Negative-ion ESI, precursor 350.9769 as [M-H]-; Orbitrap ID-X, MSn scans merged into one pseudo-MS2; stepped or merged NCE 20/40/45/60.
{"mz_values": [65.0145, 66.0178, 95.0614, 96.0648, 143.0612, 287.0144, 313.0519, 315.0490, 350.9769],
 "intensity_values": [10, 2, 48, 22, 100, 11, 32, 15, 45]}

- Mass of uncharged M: 351.9840
- Predicted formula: C15H10Cl2N2O2S
- What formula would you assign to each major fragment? 143.0612 C9H7N2-
- Contained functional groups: aniline nitrogen, sulfonamide, benzene ring, pyridine, aryl chloride
- Write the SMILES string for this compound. O=S(=O)(Nc1cccc2cccnc12)c1ccc(Cl)c(Cl)c1
- Name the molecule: 3,4-dichloro-N-(8-quinolinyl)benzenesulfonamide
